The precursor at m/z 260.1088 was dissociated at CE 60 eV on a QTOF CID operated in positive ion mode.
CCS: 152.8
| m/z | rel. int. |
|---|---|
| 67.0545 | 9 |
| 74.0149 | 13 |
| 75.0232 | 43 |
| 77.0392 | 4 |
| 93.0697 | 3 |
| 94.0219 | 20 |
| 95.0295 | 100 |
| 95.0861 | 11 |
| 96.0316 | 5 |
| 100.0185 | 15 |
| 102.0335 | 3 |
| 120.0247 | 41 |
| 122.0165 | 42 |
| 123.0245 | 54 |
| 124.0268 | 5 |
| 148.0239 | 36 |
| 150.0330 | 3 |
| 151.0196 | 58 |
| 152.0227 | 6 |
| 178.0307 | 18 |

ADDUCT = [M+H-H2O]+
CANDIDATE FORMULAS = C7H18ClF2N5O2 (+1.4 ppm), C15H16FNO3 (+2.4 ppm), C9H18F3NO5 (-5.8 ppm); 22 CHNOPSFCl formulas within 10 ppm
FORMULA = C15H16FNO3
FRAGMENTS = 178.0307 C9H5FNO2+; 151.0196 C8H4FO2+; 123.0245 C7H4FO+; 122.0165 C7H3FO+; 120.0247 C7H3FN+; 95.0295 C6H4F+; 94.0219 C6H3F+; 75.0232 C6H3+
GROUPS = imide; alcohol; benzene ring; aryl fluoride
SMILES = O=C1c2ccc(F)cc2C(=O)N1CC1(O)CCCCC1
NAME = 5-fluoro-2-[(1-hydroxycyclohexyl)methyl]-2,3-dihydro-1H-isoindole-1,3-dione
